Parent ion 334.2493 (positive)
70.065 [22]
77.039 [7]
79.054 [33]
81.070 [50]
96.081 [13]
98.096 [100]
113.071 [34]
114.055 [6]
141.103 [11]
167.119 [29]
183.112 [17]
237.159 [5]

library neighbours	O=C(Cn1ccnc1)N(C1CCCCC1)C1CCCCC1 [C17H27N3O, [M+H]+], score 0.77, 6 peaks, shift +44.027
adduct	[M+H]+
formula	C19H31N3O2
precursor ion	C19H32N3O2+
fragments	113.071 C5H9N2O+, 98.096 C6H12N+, 81.070 C6H9+
smiles	CC(=O)N(C1CCC1)C1CCCN(C(=O)NC2C=CCCC2)CC1
instrument	Bruker timsTOF Pro 2
collision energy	60 eV
ccs	183.7
